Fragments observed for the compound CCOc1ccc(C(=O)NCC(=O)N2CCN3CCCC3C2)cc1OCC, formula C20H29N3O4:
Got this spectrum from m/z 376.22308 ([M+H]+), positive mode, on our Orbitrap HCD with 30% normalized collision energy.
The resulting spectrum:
127.12266(999)
165.05443(53)
193.08566(814)
250.10699(93)
